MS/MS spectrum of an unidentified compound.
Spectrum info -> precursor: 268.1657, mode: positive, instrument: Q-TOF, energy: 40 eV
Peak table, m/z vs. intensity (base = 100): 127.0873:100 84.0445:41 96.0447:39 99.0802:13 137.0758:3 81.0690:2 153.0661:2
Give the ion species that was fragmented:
[M+H]+
Best-fit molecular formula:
C13H21N3O3
SMILES:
Cc1cc(CN(C)C(=O)NC(C)C2CCCO2)no1
Known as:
3-methyl-3-[(5-methyl-1,2-oxazol-3-yl)methyl]-1-[1-(oxolan-2-yl)ethyl]urea
